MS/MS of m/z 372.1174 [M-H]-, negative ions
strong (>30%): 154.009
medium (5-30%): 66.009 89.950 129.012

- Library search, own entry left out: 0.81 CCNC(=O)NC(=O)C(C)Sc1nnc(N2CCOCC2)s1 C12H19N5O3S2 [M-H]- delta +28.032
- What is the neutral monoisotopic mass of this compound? 373.1242
- Which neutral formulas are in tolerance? C14H23N5O3S2 (+1.2 ppm), C19H20ClF4N (+7.1 ppm), C11H25Cl2N7OS (+7.6 ppm), C12H22F3N5OS2 (+7.7 ppm); 102 CHNOPSFCl formulas within 10 ppm
- Which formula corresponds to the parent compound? C14H23N5O3S2
- Product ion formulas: 154.009 C5H4N3OS-, 129.012 C4H5N2OS-
- Hydrogen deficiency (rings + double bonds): 6
- What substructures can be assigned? amide; imide; urea; thioether; morpholine
- What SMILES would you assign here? CC(Sc1nnc(N2CCOCC2)s1)C(=O)NC(=O)NC(C)(C)C
- Which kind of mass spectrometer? Bruker timsTOF Pro 2
- Collision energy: 60 eV
- Collision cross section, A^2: 191.0
